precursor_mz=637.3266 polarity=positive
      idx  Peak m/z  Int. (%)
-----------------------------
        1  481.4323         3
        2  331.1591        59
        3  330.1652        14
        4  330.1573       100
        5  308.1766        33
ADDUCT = [2M+Na]+
FORMULA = C19H21N3O
PRECURSOR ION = C38H42N6NaO2+
FRAGMENTS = 330.1573 C19H21N3NaO+
INSTRUMENT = Bruker timsTOF Pro 2
COLLISION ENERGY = 60 eV
CCS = 240.1
